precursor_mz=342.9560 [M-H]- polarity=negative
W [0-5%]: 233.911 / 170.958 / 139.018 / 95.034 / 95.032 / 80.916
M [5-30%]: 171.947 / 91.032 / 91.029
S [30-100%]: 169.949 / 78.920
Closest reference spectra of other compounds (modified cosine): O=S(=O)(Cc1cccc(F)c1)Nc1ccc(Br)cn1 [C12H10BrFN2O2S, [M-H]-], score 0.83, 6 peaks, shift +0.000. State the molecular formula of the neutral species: C12H10BrFN2O2S. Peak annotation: 169.949 C5H3BrN2-; 95.032 C6H4F-; 91.029 C5H3N2-; 78.920 Br-. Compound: N-(3-bromopyridin-2-yl)-1-(3-fluorophenyl)methanesulfonamide. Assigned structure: O=S(=O)(Cc1cccc(F)c1)Nc1ncccc1Br. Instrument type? Bruker timsTOF Pro 2. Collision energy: 40 eV. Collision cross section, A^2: 163.4.
